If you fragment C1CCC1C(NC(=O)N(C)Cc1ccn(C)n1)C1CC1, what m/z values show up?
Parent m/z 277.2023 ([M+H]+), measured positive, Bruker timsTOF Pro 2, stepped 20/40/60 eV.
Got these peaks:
95.061:999[C5H7N2+] 277.203:404[C15H25N4O+] 126.103:303[C6H12N3+] 83.061:82[C4H7N2+] 67.055:70[C5H7+] 81.070:53[C6H9+] 109.101:39[C8H13+] 79.055:30[C6H7+] 169.108:23[C7H13N4O+]
CCS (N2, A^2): 243.7
